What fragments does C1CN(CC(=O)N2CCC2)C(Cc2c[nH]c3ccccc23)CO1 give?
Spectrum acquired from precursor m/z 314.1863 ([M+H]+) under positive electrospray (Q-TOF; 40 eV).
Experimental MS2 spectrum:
183.1138 14 C9H15N2O2+ | 156.0817 4 C11H10N+ | 144.0817 9 C10H10N+ | 141.1032 2 C7H13N2O+ | 130.0662 17 C9H8N+ | 98.0609 100 C5H8NO+ | 86.0608 5 C4H8NO+
CCS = 169.3
